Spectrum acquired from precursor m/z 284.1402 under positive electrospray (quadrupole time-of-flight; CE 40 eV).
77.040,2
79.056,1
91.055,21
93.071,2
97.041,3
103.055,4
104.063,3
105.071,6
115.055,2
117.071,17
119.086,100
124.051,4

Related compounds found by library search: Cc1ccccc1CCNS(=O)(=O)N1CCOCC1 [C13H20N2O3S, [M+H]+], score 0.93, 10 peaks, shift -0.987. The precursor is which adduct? [M+H]+. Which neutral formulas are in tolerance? C10H23Cl2N5 (-0.5 ppm), C16H17N3O2 (+3.0 ppm), C15H22ClNO2 (-3.5 ppm), C11H17F4N3O (+7.6 ppm); 20 CHNOPSFCl formulas within 10 ppm. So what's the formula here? C16H17N3O2. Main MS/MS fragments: 119.086 C9H11+, 117.071 C9H9+, 105.071 C8H9+, 103.055 C8H7+, 91.055 C7H7+. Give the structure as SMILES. c1cccc(C(C)Cc2nc(-c3ncoc3C)no2)c1C.
